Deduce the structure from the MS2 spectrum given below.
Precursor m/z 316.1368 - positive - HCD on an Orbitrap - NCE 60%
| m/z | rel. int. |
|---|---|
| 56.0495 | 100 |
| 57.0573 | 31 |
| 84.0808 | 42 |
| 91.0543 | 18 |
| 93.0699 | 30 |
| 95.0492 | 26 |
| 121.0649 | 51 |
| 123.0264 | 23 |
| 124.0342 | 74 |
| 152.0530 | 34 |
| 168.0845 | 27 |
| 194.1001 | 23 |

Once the [M+H]+ adduct is accounted for, M = 316.1368 - 1.0073 = 315.1295 Da.
Candidates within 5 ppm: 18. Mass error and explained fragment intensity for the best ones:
C18H21NO2S +0.7 ppm, 100%
C11H21N7S2 -1.5 ppm, 84%
C15H22FNO3S -2.9 ppm, 100%
C13H22ClN5S +3.4 ppm, 84%
Rather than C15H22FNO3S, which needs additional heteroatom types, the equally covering C18H21NO2S is selected (+0.7 ppm, RDBE 9).
Given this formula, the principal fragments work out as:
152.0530 C8H10NS+, loss of C10H12O2
124.0342 C7H8S+, loss of C11H14NO2
121.0649 C8H9O+, loss of C10H13NOS
93.0699 C7H9+, loss of C11H13NO2S
84.0808 C5H10N+, loss of C13H12O2S; tetrahydropyridinium (piperidine type)
57.0573 C3H7N+, loss of C15H15O2S
56.0495 C3H6N+, loss of C15H16O2S
Cleaved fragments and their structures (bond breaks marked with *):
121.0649 *C(C)Oc1ccccc1
84.0808 *C1CCN(*)CC1
ID: CC(Oc1ccccc1)C(=O)N1CCC(c2ccsc2)CC1  FORMULA: C18H21NO2S
